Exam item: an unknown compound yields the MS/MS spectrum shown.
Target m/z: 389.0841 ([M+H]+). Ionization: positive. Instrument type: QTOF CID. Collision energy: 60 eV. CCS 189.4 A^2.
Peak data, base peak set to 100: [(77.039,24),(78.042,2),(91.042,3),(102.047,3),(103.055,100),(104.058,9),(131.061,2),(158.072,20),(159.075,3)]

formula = C18H17ClN4O2S
smiles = Clc1ccc2c(c1)C(N(C)Cc1cnn(-c3ccccc3)n1)CS2(=O)=O
name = 5-chloro-3-{methyl[(2-phenyl-2H-1,2,3-triazol-4-yl)methyl]amino}-2,3-dihydro-1lambda6-benzothiophene-1,1-dione
